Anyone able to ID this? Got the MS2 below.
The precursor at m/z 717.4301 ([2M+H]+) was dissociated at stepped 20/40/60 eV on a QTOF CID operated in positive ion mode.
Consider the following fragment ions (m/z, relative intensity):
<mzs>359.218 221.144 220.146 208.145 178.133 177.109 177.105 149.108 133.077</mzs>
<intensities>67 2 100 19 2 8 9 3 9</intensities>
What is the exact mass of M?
358.2117
Parent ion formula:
C36H53N12O4+
Assign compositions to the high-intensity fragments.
359.218 C18H27N6O2+, 220.146 C12H18N3O+, 208.145 C11H18N3O+, 133.077 C8H9N2+
m/z 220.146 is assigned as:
C12H18N3O+
Determine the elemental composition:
C18H26N6O2
Double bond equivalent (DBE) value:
9
What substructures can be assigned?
amide, lactam, pyrazole
Annotation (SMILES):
CCN1C(=O)CCC(CNC(=O)c2n[nH]c(C)c2C)C1c1cnn(C)c1
